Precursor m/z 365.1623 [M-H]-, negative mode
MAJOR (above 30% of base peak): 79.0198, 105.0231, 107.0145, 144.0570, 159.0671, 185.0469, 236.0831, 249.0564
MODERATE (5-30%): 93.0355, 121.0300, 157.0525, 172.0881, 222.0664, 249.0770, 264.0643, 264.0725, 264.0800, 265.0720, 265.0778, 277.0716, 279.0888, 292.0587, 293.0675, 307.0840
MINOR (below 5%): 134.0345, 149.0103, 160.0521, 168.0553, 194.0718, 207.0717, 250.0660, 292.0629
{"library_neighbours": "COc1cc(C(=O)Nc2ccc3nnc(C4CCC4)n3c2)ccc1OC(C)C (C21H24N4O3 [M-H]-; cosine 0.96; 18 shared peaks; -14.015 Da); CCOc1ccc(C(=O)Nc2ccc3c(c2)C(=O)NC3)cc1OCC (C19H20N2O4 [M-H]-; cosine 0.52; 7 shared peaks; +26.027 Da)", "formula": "C20H22N4O3", "fragments": "185.0469 C9H5N4O-; 159.0671 C8H7N4-; 144.0570 C8H6N3-", "smiles": "CCOc1ccc(C(=O)Nc2ccc3nnc(C4CCC4)n3c2)cc1OC", "instrument": "Bruker timsTOF Pro 2", "collision_energy": "60 eV", "ccs": "201.1"}
